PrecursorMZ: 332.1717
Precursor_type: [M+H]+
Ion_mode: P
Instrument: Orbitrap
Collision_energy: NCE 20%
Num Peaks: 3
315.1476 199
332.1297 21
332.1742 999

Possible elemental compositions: C16H21N5O3 (0.0 ppm), C12H26FNO8 (+0.5 ppm), C9H27ClN7O2P (-2.5 ppm), C10H27Cl2N7O (-3.0 ppm); 18 CHNOPSFCl formulas within 5 ppm
What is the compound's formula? C16H21N5O3
Which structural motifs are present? amide; pyridine; piperidine; pyrimidine
Output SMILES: Cc1cnc2c(c1N1CCC(C(N)=O)CC1)c(=O)n(C)c(=O)n2C
